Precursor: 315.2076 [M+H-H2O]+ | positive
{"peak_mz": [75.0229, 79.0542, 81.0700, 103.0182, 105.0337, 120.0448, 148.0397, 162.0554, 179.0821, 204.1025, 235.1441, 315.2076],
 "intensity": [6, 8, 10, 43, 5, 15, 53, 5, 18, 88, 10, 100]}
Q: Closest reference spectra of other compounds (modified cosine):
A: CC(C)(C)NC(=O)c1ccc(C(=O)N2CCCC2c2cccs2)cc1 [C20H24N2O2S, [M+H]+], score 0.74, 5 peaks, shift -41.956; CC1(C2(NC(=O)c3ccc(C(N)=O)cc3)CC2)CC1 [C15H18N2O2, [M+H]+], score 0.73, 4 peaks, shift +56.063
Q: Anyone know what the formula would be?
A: C19H28N2O3
Q: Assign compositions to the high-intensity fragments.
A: 204.1025 C12H14NO2+; 179.0821 C9H11N2O2+; 148.0397 C8H6NO2+; 120.0448 C7H6NO+; 103.0182 C7H3O+
Q: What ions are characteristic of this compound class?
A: 105.0337 = benzoyl
Q: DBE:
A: 7
Q: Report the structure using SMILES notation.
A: O=C(NC(C)(C)C)c1ccc(C(=O)N(C)CC2(O)CCCC2)cc1
Q: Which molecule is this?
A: N4-tert-butyl-N1-[(1-hydroxycyclopentyl)methyl]-N1-methylbenzene-1,4-dicarboxamide
Q: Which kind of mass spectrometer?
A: Bruker timsTOF Pro 2
Q: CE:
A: 20/40/60 eV combined
Q: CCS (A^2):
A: 190.2
